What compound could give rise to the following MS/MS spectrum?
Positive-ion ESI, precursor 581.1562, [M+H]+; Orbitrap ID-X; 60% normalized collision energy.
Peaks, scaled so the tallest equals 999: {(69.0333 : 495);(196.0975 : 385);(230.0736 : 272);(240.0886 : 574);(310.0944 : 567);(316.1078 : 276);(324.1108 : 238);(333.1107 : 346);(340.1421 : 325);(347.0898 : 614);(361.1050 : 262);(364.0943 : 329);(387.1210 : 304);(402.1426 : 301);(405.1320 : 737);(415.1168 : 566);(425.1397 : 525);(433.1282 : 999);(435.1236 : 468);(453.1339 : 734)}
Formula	C23H26FN6O9P
Smiles	COc1cc(Nc2ncc(F)c(Nc3ccc4c(n3)N(COP(=O)(O)O)C(=O)C(C)(C)O4)n2)cc(OC)c1OC
Name	Fostamatinib
